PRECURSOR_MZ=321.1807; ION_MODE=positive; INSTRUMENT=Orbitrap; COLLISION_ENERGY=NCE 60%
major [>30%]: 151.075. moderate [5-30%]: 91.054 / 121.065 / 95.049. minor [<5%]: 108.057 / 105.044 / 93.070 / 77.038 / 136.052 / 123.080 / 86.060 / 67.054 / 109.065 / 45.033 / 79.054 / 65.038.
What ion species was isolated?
[M+H]+
Neutral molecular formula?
C17H24N2O4
Deduce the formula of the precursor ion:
C17H25N2O4+
For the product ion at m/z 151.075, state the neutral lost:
C8H14N2O2
Diagnostic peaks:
91.054 = benzyl/tropylium; 77.038 = phenyl
Predicted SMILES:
COc1cc(CN2CCOC(C(=O)NC3CC3)C2)cc(OC)c1
